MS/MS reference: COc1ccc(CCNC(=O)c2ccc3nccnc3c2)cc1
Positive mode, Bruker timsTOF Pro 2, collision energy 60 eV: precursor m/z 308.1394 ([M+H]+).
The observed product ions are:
77.0393 17 C6H5+
79.0550 9 C6H7+
91.0549 9 C7H7+
102.0344 33
103.0419 10
103.0551 14 C8H7+
104.0506 3 C7H6N+
105.0705 15 C8H9+
120.0572 5
121.0648 3 C8H9O+
129.0457 80 C8H5N2+
130.0533 100 C8H6N2+
135.0809 3 C9H11O+
147.0561 3
157.0409 4 C9H5N2O+
174.0677 4 C9H8N3O+
CCS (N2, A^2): 165.9
